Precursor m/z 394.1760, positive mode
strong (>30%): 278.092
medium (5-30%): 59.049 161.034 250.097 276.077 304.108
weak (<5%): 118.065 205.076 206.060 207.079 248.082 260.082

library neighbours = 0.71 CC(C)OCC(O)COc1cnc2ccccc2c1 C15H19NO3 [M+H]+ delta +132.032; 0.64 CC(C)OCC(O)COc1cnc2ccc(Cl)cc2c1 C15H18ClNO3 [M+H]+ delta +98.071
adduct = [M+H]+
formula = C22H23N3O4
fragments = 304.108 C18H14N3O2+; 278.092 C16H12N3O2+; 276.077 C16H10N3O2+; 250.097 C15H12N3O+; 59.049 C3H7O+
rdbe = 13
name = Erlotinib
smiles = C#Cc1cccc(Nc2ncnc3cc(OCCOC)c(OCCOC)cc23)c1
instrument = Orbitrap ID-X
collision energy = NCE 60
